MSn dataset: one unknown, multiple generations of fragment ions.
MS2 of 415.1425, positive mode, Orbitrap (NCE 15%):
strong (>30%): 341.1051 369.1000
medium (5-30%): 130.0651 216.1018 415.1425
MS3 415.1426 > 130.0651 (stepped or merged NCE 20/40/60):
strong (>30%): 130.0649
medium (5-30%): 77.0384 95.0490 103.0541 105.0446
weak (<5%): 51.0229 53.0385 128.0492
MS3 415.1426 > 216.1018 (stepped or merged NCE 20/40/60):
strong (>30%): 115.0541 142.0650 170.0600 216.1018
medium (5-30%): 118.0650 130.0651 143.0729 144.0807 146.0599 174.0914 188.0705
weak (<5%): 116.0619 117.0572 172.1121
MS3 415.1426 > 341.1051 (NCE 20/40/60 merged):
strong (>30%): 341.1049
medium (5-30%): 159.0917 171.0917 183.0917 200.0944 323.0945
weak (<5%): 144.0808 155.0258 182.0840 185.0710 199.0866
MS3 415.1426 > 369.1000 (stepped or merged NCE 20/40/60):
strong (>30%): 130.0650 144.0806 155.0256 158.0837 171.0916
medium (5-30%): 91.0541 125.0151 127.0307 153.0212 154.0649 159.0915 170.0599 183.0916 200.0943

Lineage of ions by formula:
C22H24ClN2O4+ -(C13H16ClNO4)-> C9H8N+
C22H24ClN2O4+ -(C9H10ClNO2)-> C13H14NO2+
C22H24ClN2O4+ -(C3H6O2)-> C19H18ClN2O2+
C22H24ClN2O4+ -(C2H6O)-> C20H18ClN2O3+
Adduct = [M+H]+
Formula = C22H23ClN2O4
Smiles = CCOC(=O)C(Cc1c[nH]c2ccccc12)NC(=O)COc1ccc(Cl)c(C)c1
